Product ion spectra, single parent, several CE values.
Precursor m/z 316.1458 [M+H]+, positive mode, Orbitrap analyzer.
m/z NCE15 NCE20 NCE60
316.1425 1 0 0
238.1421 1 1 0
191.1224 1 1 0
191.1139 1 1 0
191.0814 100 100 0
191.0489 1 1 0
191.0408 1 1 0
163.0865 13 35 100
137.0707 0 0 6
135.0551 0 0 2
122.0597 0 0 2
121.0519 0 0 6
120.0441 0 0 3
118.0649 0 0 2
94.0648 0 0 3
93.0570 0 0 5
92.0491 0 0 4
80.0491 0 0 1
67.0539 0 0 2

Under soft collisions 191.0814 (C10H11N2O2+) leads; under hard collisions 163.0865 (C9H11N2O+) leads.
1. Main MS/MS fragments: 191.0814 C10H11N2O2+; 163.0865 C9H11N2O+
2. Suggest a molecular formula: C17H18FN3O2
3. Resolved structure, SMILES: CC(C(=O)NCc1ccccc1F)n1nc(C2CC2)ccc1=O
